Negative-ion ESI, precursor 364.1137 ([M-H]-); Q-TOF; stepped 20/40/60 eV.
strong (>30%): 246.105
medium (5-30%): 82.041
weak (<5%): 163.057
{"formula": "C17H20FN3O3S", "fragments": "246.105 C13H13FN3O-, 82.041 C3H4N3-", "smiles": "CC(CC(=O)Nc1ccnn1C1CCS(=O)(=O)C1)c1ccc(F)cc1"}
